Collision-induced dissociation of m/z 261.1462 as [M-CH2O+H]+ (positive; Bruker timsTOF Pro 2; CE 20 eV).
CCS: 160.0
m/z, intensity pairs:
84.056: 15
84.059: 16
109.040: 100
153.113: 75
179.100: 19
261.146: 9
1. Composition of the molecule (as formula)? C13H18N6O2
2. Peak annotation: 153.113 C7H13N4+, 109.040 C5H5N2O+, 84.059 C5H8O+, 84.056 C3H6N3+
3. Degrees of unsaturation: 8
4. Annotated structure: COC1CC(c2nc(C)n[nH]2)N(C(=O)c2cn[nH]c2C)C1
